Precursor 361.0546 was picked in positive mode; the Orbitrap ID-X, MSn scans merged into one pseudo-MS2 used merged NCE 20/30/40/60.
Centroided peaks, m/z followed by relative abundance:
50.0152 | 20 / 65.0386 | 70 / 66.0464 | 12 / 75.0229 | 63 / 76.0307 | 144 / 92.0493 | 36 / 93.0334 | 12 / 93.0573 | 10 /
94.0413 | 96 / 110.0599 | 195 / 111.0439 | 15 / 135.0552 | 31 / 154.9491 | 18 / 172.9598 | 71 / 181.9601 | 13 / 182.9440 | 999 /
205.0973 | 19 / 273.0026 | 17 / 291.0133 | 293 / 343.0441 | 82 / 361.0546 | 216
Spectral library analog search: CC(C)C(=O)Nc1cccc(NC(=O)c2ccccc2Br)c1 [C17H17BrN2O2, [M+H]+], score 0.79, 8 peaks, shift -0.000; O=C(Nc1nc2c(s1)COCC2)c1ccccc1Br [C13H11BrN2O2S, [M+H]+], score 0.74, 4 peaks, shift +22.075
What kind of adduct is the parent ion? [M+H]+
Molecular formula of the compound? C17H17BrN2O2
SMILES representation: CCCC(=O)Nc1cccc(NC(=O)c2ccccc2Br)c1
